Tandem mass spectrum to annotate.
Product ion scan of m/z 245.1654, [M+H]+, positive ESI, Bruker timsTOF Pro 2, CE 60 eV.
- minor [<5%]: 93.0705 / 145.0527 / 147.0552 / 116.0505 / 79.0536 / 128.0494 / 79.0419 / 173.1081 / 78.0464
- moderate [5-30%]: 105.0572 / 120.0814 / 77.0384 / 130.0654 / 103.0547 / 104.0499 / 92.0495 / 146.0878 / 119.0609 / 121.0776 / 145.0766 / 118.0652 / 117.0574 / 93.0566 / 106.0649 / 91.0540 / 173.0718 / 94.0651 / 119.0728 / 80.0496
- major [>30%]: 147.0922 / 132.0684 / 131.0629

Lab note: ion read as [M+H]+, so M = 245.1654 - 1.0073 = 244.1581 Da.
6 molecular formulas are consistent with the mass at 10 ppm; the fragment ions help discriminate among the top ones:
C15H20N2O +2.3 ppm, 91%
C12H21FN2O2 -2.4 ppm, 17%
C13H25O2P -4.5 ppm, 13%
C14H25ClO -5.2 ppm, 11%
C8H17FN8 +8.6 ppm, 78%
Best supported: C15H20N2O, mass error +2.3 ppm, RDBE 7.
With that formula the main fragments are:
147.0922 C9H11N2+, loss of C6H10O
132.0684 C8H8N2+, loss of C7H13O
120.0814 C8H10N+, loss of C7H11NO
105.0572 C7H7N+, loss of C8H14NO
77.0384 C6H5+, loss of C9H16N2O; phenyl
Proposed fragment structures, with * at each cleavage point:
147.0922 *Nc1ccc2c(c1)CCCN2
The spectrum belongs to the C15H20N2O compound CC(C(=O)Nc1ccc2c(c1)CCCN2)C1CC1.
